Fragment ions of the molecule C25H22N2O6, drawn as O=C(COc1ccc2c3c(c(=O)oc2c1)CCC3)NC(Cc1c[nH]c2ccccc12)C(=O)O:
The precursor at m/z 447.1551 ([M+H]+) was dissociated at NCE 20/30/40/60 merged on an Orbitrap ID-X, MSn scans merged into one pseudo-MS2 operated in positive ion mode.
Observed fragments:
large: 77.0384 115.0541 130.0650 188.0707 | medium: 95.0490 103.0541 144.0808 146.0600 158.0839 170.0601 171.0918 401.1499
